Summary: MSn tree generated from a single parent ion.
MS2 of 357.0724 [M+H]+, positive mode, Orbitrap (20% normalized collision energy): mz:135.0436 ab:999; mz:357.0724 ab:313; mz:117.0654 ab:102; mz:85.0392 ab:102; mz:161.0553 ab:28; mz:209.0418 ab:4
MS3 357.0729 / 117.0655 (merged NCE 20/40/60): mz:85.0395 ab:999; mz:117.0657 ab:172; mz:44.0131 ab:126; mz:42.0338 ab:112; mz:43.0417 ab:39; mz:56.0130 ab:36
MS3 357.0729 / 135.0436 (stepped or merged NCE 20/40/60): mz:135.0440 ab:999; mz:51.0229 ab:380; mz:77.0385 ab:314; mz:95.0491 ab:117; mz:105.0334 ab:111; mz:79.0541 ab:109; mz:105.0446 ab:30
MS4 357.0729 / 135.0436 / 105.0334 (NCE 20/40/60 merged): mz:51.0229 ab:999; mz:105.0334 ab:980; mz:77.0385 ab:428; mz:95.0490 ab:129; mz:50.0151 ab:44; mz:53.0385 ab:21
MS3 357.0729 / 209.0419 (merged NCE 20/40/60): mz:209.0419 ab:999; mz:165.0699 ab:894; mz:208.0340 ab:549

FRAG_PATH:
C18H17N2O2S2+, minus C10H10N2S2 gives C8H7O2+, minus CH2O gives C7H5O+
{"formula": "C18H16N2O2S2", "smiles": "c1nc(SCc2ccc3c(c2)OCO3)c2c3c(sc2n1)CCCC3"}
